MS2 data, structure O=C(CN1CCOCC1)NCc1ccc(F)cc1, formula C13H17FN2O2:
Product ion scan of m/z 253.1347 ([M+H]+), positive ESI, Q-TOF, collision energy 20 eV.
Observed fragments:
m/z = 100.076 253.136 109.045
rel_int = 1.00 0.36 0.08
Collision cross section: 161.4
